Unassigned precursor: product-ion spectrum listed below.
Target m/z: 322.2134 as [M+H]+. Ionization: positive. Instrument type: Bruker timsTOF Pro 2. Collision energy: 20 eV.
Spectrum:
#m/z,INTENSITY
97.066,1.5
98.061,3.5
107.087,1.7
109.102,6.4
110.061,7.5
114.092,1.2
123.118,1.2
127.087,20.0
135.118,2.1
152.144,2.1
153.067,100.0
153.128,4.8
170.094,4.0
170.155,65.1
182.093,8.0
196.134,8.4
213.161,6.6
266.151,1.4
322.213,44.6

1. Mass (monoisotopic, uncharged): 321.2052
2. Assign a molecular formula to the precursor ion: C17H28N3O3+
3. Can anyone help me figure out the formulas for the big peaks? 196.134 C11H18NO2+, 182.093 C8H12N3O2+, 170.155 C10H20NO+, 153.067 C7H9N2O2+, 127.087 C6H11N2O+
4. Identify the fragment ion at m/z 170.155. C10H20NO+
5. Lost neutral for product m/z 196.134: C6H10N2O
6. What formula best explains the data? C17H27N3O3
7. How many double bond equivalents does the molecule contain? 6
8. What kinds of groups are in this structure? urea
9. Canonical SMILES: Cc1cc(CCNC(=O)N2CC3(CCOCC3)C2C(C)C)on1
